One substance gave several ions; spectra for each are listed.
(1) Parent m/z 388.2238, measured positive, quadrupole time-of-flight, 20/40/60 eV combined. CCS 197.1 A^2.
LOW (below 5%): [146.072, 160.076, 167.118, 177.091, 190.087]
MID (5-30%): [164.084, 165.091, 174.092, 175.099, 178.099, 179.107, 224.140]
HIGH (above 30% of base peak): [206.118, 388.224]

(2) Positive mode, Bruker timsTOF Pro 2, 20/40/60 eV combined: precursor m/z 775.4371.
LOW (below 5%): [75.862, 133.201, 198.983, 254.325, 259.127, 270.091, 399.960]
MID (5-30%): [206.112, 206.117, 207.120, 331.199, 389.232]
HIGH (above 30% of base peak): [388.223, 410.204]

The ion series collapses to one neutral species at 387.2165 from 388.2238 as [M+H]+, 387.2149 from 775.4371 as [2M+H]+.
Formula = C21H29N3O4
Fragments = from the [2M+H]+ precursor, 388.223 C21H30N3O4+, 206.117 C12H16NO2+
Name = N-{1-[2-(6,7-dimethoxy-1,2,3,4-tetrahydroisoquinolin-2-yl)acetyl]azetidin-3-yl}cyclobutanecarboxamide
Smiles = C1CCC1C(=O)NC1CN(C(=O)CN2CCc3cc(OC)c(OC)cc3C2)C1
